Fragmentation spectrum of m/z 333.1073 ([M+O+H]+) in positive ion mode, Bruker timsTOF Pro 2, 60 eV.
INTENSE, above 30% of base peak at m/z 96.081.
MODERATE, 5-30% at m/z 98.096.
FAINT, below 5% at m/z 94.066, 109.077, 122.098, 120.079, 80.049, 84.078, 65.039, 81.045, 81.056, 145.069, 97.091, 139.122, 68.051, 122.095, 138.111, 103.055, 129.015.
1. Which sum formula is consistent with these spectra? C14H18F2N2O2S
2. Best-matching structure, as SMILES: O=S(=O)(NC1CCN2CCCCC12)c1cc(F)ccc1F
